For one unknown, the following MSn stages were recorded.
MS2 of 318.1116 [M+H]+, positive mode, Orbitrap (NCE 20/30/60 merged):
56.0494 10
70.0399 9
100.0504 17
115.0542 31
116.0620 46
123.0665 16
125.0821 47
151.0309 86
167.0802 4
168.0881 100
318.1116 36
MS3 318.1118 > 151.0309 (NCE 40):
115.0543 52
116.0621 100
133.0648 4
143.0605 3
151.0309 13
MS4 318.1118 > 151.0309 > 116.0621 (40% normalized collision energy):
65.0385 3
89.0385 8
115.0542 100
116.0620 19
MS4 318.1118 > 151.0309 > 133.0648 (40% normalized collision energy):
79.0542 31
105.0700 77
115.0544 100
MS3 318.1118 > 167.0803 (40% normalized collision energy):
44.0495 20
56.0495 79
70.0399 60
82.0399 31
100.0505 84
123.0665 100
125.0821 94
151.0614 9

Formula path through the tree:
C15H17ClN5O+ -(C6H9N5O)-> C9H8Cl+ -(Cl)-> C9H8+
C15H17ClN5O+ -(C9H8Cl)-> C6H9N5O+
FORMULA	C15H16ClN5O
SMILES	O=C(NC1CCc2c(Cl)cccc21)N1CCn2cnnc2C1
